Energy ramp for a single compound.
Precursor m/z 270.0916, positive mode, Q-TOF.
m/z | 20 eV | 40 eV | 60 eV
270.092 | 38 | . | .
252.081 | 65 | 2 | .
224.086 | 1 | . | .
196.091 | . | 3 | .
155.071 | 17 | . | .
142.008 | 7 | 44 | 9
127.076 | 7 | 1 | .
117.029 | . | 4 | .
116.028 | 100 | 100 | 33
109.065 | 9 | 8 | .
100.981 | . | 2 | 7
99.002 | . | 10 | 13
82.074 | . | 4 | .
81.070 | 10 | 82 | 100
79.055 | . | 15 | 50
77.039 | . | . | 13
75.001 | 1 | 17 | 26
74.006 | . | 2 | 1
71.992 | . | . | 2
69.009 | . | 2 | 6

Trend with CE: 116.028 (C3H6N3S+) dominant early, 81.070 (C6H9+) dominant late.
Q: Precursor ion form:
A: [M+H]+
Q: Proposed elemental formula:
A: C11H15N3O3S
Q: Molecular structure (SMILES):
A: C1CCC(C(=O)O)C(C(=O)Nc2nnc(C)s2)C1
